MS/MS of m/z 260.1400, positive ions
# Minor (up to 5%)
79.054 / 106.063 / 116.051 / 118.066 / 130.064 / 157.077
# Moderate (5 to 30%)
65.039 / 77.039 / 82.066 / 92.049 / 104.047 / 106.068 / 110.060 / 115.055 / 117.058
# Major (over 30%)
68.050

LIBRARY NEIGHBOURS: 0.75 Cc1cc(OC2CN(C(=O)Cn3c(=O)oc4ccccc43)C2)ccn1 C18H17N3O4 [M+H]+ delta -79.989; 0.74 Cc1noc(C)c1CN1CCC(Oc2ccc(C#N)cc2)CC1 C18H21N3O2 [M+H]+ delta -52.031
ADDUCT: [M+H]+
CANDIDATE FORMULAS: C7H17N9S (-0.2 ppm), C14H17N3O2 (+2.5 ppm), C8H19F2N3O4 (-6.3 ppm), C7H14FN9O (+8.4 ppm); 12 CHNOPSFCl formulas within 10 ppm
FORMULA: C14H17N3O2
FRAGMENTS: 117.058 C8H7N+, 116.051 C8H6N+, 110.060 C6H8NO+, 106.068 C7H8N+, 92.049 C6H6N+, 82.066 C5H8N+, 77.039 C6H5+, 68.050 C4H6N+
GROUPS: amide; aniline nitrogen; benzene ring
SMILES: CNC(=O)c1cccc(NCc2c(C)noc2C)c1
INSTRUMENT: Bruker timsTOF Pro 2
COLLISION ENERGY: 60 eV
CCS: 154.8
